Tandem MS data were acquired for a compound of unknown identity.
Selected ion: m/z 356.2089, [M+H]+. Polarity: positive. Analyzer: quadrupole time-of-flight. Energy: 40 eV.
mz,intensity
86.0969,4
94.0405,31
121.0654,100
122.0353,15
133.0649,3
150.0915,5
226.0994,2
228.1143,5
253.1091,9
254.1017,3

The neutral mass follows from [M+H]+ as 356.2089 - 1.0073 = 355.2016 Da.
Formula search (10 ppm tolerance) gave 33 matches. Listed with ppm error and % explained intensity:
C19H25N5O2 +2.2 ppm, 100%
C14H26ClN9 +4.7 ppm, 98%
C17H24F3N5 +9.1 ppm, 99%
Coverage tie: C19H25N5O2 and C17H24F3N5. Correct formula C19H25N5O2, mass error +2.2 ppm, RDBE 10.
Can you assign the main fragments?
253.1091 C14H13N4O+, loss of C5H13NO
228.1143 C13H14N3O+, loss of C6H12N2O
150.0915 C9H12NO+, loss of C10H14N4O
133.0649 C9H9O+, loss of C10H17N5O
122.0353 C5H4N3O+, loss of C14H22N2O
121.0654 C8H9O+, loss of C11H17N5O
94.0405 C4H4N3+, loss of C15H22N2O2
86.0969 C5H12N+, loss of C14H14N4O2
Solution: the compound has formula C19H25N5O2 and SMILES COc1ccc(C(CNC(=O)c2nccnc2N)N2CCCCC2)cc1.
